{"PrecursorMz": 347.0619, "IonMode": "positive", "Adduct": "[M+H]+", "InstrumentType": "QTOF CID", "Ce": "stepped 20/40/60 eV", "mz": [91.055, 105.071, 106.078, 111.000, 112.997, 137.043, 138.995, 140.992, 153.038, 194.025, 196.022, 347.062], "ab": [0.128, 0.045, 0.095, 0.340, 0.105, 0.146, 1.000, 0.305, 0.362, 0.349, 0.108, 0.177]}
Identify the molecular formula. C17H15ClN2O2S. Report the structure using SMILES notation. c1(-c2nc(CS(=O)c3ccc(C)c(C)c3)no2)ccc(Cl)cc1.
